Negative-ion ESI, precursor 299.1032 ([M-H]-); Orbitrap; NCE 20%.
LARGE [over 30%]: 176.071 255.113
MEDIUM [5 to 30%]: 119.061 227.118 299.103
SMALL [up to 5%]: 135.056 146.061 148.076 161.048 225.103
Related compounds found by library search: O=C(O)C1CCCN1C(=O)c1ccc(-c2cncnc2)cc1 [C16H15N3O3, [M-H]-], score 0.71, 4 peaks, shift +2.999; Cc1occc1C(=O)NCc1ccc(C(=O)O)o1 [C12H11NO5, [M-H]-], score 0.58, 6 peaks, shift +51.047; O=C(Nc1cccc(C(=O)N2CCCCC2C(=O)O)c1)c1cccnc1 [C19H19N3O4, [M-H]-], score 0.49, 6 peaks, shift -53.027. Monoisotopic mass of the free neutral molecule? 300.1110. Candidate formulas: C12H20F3O3P (+0.9 ppm), C10H17N6O3P (+1.7 ppm), C16H16N2O4 (-1.8 ppm), C10H25N2O2PS2 (+3.2 ppm); 21 CHNOPSFCl formulas within 5 ppm. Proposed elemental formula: C16H16N2O4. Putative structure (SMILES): O(C)c1cccc(CN(C)C(=O)c2ccc(C(=O)O)cn2)c1.
